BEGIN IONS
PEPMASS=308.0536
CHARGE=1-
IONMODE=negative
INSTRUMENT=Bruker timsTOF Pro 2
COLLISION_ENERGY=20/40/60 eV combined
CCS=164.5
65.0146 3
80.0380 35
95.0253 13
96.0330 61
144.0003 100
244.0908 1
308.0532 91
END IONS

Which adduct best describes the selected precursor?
[M-H]-
Monoisotopic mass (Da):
309.0606
Formula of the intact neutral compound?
C13H15N3O2S2
Structural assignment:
C1Sc2ccccc2N(S(=O)(=O)c2cnc(C)[nH]2)C1C
